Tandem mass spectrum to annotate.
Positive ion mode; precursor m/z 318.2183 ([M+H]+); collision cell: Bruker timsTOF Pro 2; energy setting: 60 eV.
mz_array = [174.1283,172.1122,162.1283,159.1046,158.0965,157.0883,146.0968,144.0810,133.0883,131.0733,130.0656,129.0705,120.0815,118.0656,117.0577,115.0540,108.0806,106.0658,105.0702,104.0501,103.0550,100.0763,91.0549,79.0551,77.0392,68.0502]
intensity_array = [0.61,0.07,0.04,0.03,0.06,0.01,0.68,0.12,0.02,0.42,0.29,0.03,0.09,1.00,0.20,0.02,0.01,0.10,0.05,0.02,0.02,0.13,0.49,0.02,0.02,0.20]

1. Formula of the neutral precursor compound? C18H27N3O2
2. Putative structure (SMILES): COC1CNC(C(=O)NCc2ccccc2N2CCCCC2)C1
